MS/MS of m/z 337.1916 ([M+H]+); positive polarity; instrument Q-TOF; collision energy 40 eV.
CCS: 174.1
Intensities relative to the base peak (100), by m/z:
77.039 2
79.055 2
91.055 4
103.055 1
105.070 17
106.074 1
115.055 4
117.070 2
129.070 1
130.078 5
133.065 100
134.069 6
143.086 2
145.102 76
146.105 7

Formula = C21H24N2O2
Smiles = O=C(NC1CCCc2ccc(C)cc21)NC1c2ccccc2CC1O
